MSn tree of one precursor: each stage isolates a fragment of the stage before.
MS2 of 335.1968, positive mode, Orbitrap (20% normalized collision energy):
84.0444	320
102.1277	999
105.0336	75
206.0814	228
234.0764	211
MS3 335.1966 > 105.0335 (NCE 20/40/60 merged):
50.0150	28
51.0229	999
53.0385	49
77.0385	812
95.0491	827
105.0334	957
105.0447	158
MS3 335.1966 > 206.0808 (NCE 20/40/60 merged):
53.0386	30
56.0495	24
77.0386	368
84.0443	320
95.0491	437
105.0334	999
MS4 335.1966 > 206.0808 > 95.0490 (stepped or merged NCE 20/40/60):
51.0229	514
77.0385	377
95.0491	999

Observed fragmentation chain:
C18H27N2O4+ -(C11H22N2O3)-> C7H5O+
C18H27N2O4+ -(C7H15NO)-> C11H12NO3+ -(C5H5NO2)-> C6H7O+
- PRECURSOR_TYPE: [M+H]+
- What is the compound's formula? C18H26N2O4
- Based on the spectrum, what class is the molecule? Organic acids and derivatives > Carboxylic acids and derivatives > Amino acids, peptides, and analogues
- Compound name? proglumide
- Top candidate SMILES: CCCN(CCC)C(=O)C(CCC(=O)O)NC(=O)c1ccccc1
